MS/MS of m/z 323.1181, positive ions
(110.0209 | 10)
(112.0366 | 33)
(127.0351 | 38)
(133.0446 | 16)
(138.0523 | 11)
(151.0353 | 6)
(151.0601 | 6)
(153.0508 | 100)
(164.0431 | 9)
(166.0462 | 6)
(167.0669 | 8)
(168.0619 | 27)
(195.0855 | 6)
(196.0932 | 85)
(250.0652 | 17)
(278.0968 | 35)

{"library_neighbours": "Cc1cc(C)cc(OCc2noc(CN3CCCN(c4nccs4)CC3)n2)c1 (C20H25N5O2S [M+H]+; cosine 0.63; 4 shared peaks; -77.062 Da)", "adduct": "[M+H]+", "neutral_mass": "322.1105", "candidate_formulas": "C14H15F5N2O (+1.1 ppm), C12H23N2O4PS (-2.5 ppm), C19H15FN2O2 (-2.9 ppm), C12H20FN2O5P (+4.5 ppm); 29 CHNOPSFCl formulas within 5 ppm", "formula": "C14H15F5N2O", "fragments": "278.0968 C13H13F5N+; 196.0932 C11H12F2N+; 153.0508 C9H7F2+; 127.0351 C7H5F2+; 112.0366 C3H5F3N+", "smiles": "NC1CCC(c2cccc(F)c2F)CN(CC(F)(F)F)C1=O", "instrument": "Orbitrap ID-X", "collision_energy": "NCE 60%"}
